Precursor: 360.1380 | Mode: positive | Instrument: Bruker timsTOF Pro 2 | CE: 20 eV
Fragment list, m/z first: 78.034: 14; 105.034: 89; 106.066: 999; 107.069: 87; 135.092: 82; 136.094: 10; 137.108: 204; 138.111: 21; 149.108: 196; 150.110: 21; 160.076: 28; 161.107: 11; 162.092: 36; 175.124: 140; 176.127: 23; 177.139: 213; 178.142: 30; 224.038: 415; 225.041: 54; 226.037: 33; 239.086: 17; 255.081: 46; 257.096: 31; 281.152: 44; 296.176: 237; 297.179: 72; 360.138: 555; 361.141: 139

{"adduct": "[M+H]+", "precursor_ion": "C18H22N3O3S+", "diagnostic_ions": "105.034 = benzoyl", "formula": "C18H21N3O3S", "rdbe": "10", "groups": "amide; sulfonamide; benzene ring; pyridine", "smiles": "c1cccnc1C(C)N(C)S(=O)(=O)C1CN(C(=O)c2ccccc2)C1"}
